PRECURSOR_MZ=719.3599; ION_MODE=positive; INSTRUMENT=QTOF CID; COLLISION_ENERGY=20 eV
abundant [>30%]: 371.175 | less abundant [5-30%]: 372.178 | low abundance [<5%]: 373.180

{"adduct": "[2M+Na]+", "neutral_mass": "348.1849", "formula": "C19H25FN2O3"}
